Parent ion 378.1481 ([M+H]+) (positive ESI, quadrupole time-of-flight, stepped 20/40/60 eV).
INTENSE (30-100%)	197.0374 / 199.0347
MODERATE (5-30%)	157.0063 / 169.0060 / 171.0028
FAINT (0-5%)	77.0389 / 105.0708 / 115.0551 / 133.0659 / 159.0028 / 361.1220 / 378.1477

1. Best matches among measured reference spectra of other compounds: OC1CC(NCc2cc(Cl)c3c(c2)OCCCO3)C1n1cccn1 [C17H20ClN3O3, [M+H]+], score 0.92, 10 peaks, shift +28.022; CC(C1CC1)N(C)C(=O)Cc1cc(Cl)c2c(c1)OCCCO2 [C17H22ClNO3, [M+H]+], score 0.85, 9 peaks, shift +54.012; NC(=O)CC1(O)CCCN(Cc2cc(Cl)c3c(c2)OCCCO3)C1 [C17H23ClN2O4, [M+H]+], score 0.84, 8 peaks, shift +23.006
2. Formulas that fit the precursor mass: C17H21FN5O2P (-2.3 ppm), C20H24ClNO4 (+3.8 ppm), C11H20FN9O3S (+3.8 ppm), C16H26ClFN3O2P (-7.1 ppm); 97 CHNOPSFCl formulas within 10 ppm
3. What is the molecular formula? C20H24ClNO4
4. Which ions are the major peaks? 197.0374 C10H10ClO2+; 169.0060 C8H6ClO2+; 157.0063 C7H6ClO2+; 133.0659 C9H9O+; 105.0708 C8H9+
5. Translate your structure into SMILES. COc1ccc(CCNCc2cc(Cl)c3c(c2)OCCCO3)cc1OC
